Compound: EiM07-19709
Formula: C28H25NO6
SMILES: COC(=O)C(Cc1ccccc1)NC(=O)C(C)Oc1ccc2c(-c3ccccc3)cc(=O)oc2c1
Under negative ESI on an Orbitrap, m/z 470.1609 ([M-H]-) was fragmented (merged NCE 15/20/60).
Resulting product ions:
[237.055: 1000 <C15H9O3-> | 193.065: 68 <C14H9O-> | 347.079: 50 <C20H13NO5-> | 61.988: 44 | 209.060: 29 <C14H9O2-> | 398.139: 23 <C25H20NO4->]
